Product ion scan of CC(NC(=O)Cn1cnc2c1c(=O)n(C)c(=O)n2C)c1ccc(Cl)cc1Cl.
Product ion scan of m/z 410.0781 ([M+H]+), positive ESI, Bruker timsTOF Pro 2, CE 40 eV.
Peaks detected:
| m/z | rel. int. | ion |
|---|---|---|
| 101.0383 | 2 | C8H5+ |
| 102.0470 | 7 | C8H6+ |
| 124.0508 | 3 |  |
| 137.0156 | 26 | C8H6Cl+ |
| 158.9772 | 3 | C7H5Cl2+ |
| 172.9925 | 100 | C8H7Cl2+ |
| 181.0727 | 34 | C7H9N4O2+ |
| 193.0728 | 26 | C8H9N4O2+ |
| 221.0687 | 2 |  |
| 238.0945 | 15 |  |
| 410.0774 | 3 | C17H18Cl2N5O3+ |
